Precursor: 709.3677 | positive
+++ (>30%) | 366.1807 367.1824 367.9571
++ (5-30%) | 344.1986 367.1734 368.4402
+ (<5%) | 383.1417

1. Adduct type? [2M+Na]+
2. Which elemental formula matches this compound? C19H25N3O3
3. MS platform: Bruker timsTOF Pro 2
4. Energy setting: 20 eV
5. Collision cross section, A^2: 256.8
